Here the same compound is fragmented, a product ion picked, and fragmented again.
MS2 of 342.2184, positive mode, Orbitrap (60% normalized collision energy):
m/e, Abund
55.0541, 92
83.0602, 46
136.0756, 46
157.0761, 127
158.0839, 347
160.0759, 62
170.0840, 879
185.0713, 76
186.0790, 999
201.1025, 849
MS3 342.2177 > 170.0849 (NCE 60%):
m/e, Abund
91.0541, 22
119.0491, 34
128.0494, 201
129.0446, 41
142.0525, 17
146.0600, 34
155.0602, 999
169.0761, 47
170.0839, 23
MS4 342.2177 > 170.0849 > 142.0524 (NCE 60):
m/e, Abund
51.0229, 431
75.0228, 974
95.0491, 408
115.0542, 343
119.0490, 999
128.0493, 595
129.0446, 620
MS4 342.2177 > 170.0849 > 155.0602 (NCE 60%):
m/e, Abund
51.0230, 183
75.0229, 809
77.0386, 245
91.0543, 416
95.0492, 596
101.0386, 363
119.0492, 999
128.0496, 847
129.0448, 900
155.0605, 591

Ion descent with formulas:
C20H28N3O2+ -(C9H18NO2)-> C11H10N2+ -(C2H4)-> C9H6N2+
C20H28N3O2+ -(C9H18NO2)-> C11H10N2+ -(CH3)-> C10H7N2+
ADDUCT	[M+H]+
FORMULA	C20H27N3O2
SMILES	COc1ccc(C(NC(=O)C2CCCCCC2)c2nccn2C)cc1
